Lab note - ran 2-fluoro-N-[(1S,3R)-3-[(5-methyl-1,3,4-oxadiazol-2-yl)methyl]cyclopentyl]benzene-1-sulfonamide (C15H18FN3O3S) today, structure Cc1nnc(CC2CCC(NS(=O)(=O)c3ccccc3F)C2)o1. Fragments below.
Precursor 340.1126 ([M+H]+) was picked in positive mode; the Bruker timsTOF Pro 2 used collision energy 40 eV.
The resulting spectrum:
- STRONG, over 30%: 99.0556,165.1025
- MEDIUM, 5 to 30%: 67.0547,95.0296,158.9911
- WEAK, up to 5%: 79.0546,81.0701,85.0400,111.0559,123.0924,137.1076,164.1183,176.0173
